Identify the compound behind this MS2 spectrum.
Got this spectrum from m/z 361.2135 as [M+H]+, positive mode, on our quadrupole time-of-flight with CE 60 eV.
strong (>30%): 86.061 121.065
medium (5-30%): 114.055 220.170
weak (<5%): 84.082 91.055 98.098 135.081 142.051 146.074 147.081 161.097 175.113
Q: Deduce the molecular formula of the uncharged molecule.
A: C20H28N2O4
Q: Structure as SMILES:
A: COc1ccc(CCC2CCN(C(=O)CN3CCOCC3=O)CC2)cc1
Q: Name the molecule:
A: 4-(2-{4-[2-(4-methoxyphenyl)ethyl]piperidin-1-yl}-2-oxoethyl)morpholin-3-one
